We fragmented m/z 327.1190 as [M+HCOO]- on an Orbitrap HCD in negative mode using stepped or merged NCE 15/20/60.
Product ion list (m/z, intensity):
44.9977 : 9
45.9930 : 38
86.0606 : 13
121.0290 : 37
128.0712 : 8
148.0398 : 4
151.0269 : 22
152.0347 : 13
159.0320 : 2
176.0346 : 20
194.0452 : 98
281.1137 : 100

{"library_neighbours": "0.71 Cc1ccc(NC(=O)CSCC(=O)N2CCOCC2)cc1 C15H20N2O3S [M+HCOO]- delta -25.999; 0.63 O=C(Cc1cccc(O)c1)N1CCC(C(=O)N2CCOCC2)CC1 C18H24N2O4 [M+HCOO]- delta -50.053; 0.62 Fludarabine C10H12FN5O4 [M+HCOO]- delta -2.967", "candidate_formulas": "C16H23ClS (-0.4 ppm), C13H18N2O5 (-2.7 ppm), C9H14F4N6 (-2.9 ppm), C12H21F2O3P (+4.1 ppm); 11 CHNOPSFCl formulas within 5 ppm", "formula": "C13H18N2O5", "fragments": "281.1137 C13H17N2O5-, 194.0452 C9H8NO4-, 176.0346 C9H6NO3-, 152.0347 C7H6NO3-, 151.0269 C7H5NO3-, 121.0290 C7H5O2-, 86.0606 C4H8NO-, 45.9930 NO2-", "neutral_losses": "CH2O2 (formic acid from the adduct) to 281.1137", "class": "Benzene and substituted derivatives", "name": "Corynecin III", "smiles": "CC(C)C(=O)NC(CO)C(O)c1ccc([N+](=O)[O-])cc1"}
